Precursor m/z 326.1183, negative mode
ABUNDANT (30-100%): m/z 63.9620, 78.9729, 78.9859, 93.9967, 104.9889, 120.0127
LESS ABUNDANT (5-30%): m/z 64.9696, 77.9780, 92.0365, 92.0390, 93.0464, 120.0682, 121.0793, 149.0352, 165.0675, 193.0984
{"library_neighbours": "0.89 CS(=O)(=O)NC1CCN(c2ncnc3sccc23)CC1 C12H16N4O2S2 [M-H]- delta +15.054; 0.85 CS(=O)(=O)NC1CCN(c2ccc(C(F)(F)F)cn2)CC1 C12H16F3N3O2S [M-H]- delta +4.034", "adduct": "[M-H]-", "neutral_mass": "327.1253", "candidate_formulas": "C14H21N3O4S (+0.9 ppm), C9H19ClF5N5 (+2.0 ppm), C13H23ClFNO5 (+2.1 ppm), C16H22ClNO4 (+5.6 ppm), C14H24ClF2NOS (+6.3 ppm); 50 CHNOPSFCl formulas within 10 ppm", "formula": "C14H21N3O4S", "fragments": "120.0127 C3H6NO2S-; 93.9967 CH4NO2S-; 78.9729 HNO2S-", "smiles": "CCOC(=O)c1ccc(N2CCC(NS(C)(=O)=O)CC2)nc1", "name": "ethyl 6-(4-methanesulfonamidopiperidin-1-yl)pyridine-3-carboxylate", "instrument": "Bruker timsTOF Pro 2", "collision_energy": "60 eV", "ccs": "185.9"}
